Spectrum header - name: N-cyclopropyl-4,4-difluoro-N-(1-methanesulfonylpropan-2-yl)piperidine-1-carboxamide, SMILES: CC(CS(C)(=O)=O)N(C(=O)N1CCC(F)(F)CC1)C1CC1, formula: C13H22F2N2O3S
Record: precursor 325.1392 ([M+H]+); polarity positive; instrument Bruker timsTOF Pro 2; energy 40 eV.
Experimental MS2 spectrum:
Mass;height;Annotation
148.0572;1.000;C6H8F2NO+
128.0511;0.248;C6H7FNO+
121.0324;0.023;C4H9O2S+
108.0450;0.026;
105.0516;0.030;C5H7F2+
85.0453;0.155;C5H6F+
77.0203;0.037;C3H3F2+
76.0199;0.043;
73.0453;0.034;C4H6F+
